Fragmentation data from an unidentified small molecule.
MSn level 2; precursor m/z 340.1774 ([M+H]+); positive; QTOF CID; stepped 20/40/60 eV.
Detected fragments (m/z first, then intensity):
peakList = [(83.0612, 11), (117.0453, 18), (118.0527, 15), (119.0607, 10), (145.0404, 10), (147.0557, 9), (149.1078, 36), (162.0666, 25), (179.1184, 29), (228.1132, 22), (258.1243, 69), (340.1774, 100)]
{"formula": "C18H21N5O2", "smiles": "Cn1ccnc1C(NC(=O)c1ccc2nccn2c1)C1CCOCC1"}
